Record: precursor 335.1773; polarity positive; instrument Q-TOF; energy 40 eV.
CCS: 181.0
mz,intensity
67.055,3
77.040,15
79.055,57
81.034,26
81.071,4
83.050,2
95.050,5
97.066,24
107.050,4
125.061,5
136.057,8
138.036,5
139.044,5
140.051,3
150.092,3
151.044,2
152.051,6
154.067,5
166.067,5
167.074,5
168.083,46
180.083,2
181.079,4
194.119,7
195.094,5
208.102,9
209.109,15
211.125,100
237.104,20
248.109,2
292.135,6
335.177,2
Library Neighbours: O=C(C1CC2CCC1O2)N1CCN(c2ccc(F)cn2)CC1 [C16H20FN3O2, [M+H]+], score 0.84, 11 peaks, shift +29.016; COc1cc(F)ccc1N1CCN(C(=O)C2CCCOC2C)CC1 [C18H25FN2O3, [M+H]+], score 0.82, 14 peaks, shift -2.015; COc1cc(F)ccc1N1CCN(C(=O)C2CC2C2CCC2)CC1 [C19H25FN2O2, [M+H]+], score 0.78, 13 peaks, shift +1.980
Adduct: [M+H]+
Formula: C18H23FN2O3
Fragments: 211.125 C11H16FN2O+; 168.083 C9H11FNO+; 97.066 C6H9O+
Smiles: COc1cc(F)ccc1N1CCN(C(=O)C2CC3CCC2O3)CC1
Name: rac-1-(4-fluoro-2-methoxyphenyl)-4-[(1R,2S,4S)-7-oxabicyclo[2.2.1]heptane-2-carbonyl]piperazine
